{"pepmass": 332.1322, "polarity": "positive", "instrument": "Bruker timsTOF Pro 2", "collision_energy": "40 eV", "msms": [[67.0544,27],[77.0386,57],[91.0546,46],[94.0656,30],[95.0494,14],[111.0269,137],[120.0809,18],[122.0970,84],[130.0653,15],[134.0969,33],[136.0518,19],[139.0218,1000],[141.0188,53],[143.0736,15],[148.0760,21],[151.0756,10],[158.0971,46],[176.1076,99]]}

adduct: [M+H]+
neutral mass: 331.1242
fragments: 176.1076 C11H14NO+, 139.0218 C7H7OS+, 122.0970 C8H12N+, 111.0269 C6H7S+, 77.0386 C6H5+
formula: C18H21NO3S
rdbe: 9
groups: amide; benzene ring
smiles: CCc1ccccc1NC(=O)CCS(=O)(=O)c1ccc(C)cc1
name: N-(2-ethylphenyl)-3-(4-methylbenzenesulfonyl)propanamide
